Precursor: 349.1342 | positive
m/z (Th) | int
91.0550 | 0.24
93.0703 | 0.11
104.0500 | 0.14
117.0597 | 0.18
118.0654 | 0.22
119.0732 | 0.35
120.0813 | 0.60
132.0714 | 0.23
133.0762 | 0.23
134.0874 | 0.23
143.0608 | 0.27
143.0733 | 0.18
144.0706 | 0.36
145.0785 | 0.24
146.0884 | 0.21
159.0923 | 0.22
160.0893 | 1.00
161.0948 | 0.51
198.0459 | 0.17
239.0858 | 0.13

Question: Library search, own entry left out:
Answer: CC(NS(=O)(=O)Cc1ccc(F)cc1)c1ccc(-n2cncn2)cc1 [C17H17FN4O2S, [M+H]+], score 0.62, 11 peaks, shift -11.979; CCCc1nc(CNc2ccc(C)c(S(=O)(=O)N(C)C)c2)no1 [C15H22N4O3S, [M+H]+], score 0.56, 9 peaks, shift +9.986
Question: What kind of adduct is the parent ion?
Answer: [M+H]+
Question: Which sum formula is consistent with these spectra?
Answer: C16H20N4O3S
Question: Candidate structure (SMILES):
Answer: c1cc(NCc2noc(C3CC3)n2)c(C)c(S(=O)(=O)NC2CC2)c1
Question: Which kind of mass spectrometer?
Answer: Bruker timsTOF Pro 2
Question: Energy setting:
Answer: 40 eV
Question: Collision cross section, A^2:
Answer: 183.2
